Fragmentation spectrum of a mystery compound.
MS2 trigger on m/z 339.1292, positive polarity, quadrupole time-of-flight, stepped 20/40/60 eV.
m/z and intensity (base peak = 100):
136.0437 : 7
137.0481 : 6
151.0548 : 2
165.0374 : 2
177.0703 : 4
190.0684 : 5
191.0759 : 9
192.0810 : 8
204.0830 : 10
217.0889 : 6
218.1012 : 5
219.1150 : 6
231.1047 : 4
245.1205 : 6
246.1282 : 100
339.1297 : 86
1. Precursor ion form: [M+H]+
2. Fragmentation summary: 245.1205 C13H14FN4+, 231.1047 C12H12FN4+, 217.0889 C11H10FN4+
3. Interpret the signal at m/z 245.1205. C13H14FN4+
4. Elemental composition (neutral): C15H19FN4O2S
5. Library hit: N-(2-fluoro-5-{5H,6H,7H,8H,9H-[1,2,4]triazolo[4,3-a]azepin-3-yl}phenyl)ethane-1-sulfonamide
6. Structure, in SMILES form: CCS(=O)(=O)Nc1cc(-c2nnc3n2CCCCC3)ccc1F
